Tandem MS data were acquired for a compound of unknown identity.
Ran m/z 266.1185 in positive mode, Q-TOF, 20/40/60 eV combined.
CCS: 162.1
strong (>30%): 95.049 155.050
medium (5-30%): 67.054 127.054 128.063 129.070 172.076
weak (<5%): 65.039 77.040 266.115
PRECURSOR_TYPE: [M+H]+. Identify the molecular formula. C17H15NO2. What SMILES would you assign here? c1ccoc1C(C)NC(=O)c1ccc2ccccc2c1. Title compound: N-[1-(furan-2-yl)ethyl]naphthalene-2-carboxamide.
